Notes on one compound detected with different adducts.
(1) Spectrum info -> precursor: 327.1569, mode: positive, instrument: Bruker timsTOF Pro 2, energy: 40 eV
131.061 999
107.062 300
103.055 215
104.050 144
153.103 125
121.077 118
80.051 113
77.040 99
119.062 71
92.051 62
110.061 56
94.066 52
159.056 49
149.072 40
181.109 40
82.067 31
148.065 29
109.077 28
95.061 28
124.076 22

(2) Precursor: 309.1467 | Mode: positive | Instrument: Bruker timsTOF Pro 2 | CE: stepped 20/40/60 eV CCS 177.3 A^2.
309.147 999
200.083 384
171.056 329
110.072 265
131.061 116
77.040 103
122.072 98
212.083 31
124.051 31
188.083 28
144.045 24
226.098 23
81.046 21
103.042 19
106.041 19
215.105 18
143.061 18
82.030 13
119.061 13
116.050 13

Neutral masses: 326.1496 from 327.1569 as [M+H]+, 326.1500 from 309.1467 as [M+H-H2O]+.
Which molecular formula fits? C16H18N6O2
Which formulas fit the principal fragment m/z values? from the [M+H]+ precursor, 131.061 C8H7N2+; 119.062 C7H7N2+; 107.062 C6H7N2+; 80.051 C5H6N+; 77.040 C6H5+
SMILES: COC1CN(C(=O)Cn2cc3ccccc3n2)CC1c1c[nH]nn1
